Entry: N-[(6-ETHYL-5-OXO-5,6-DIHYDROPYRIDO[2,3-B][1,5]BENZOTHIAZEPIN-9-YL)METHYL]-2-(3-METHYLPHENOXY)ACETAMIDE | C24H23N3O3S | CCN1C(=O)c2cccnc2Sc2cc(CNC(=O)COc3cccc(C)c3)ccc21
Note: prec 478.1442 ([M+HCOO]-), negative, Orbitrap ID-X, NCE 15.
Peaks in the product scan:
44.9976	100
107.0496	9	C7H7O-
432.1379	46	C24H22N3O3S-
